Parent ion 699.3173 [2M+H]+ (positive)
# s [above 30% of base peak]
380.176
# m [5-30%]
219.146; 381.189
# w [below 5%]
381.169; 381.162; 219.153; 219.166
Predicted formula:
C18H24ClN3O2
Functional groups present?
methoxy; tertiary amine; benzene ring; pyrrolidine; pyrazole; aryl chloride
Give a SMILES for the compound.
COc1ccc(CN2CCC(Cc3cnn(C)c3)C2)c(Cl)c1OC
Instrument:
Bruker timsTOF Pro 2
Which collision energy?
60 eV
Collision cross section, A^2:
261.7
